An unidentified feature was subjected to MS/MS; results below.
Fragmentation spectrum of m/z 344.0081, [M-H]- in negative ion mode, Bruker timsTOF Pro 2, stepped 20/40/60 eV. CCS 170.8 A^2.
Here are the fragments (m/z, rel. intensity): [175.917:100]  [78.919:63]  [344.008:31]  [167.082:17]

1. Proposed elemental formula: C12H16BrN3O2S
2. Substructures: lactam, urea, thiophene, aryl bromide
3. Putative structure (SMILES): CCN1CCCC(NC(=O)Nc2cscc2Br)C1=O
4. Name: 3-(4-bromothiophen-3-yl)-1-(1-ethyl-2-oxopiperidin-3-yl)urea
